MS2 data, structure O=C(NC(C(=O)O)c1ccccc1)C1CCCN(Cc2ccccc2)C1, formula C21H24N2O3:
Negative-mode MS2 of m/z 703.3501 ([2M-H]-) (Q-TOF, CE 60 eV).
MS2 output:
ABUNDANT: m/z 188.108 [C12H14NO-], 307.181 [C20H23N2O-]
LESS ABUNDANT: m/z 200.108 [C13H14NO-]
